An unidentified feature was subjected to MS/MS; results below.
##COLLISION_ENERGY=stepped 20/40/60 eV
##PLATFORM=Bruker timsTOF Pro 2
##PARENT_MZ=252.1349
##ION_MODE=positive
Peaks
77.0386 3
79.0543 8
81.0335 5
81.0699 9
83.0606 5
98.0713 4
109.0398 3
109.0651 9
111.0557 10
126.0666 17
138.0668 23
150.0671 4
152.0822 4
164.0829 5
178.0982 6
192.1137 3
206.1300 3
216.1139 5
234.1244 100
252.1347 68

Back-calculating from [M+H]+, 252.1349 - 1.0073 yields a neutral mass of 251.1276 Da.
Tolerance 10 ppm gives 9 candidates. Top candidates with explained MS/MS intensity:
C9H18FN3O4 -2.0 ppm, 55%
C12H17N3O3 +2.5 ppm, 98%
C7H18ClN7O +5.9 ppm, 58%
C10H14FN7 -7.4 ppm, 17%
Unlike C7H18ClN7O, C12H17N3O3 can explain m/z 206.1300, namely as C11H16N3O+.
The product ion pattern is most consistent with C12H17N3O3 (mass error +2.5 ppm, RDBE 6).
Going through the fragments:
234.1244 C12H16N3O2+, loss of water (H2O)
138.0668 C6H8N3O+, loss of C6H10O2
126.0666 C5H8N3O+, loss of C7H10O2
111.0557 C5H7N2O+, loss of C7H11NO2
81.0699 C6H9+, loss of C6H9N3O3
Output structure Cn1ccnc(N2CCCC(CC(=O)O)C2)c1=O, formula C12H17N3O3.
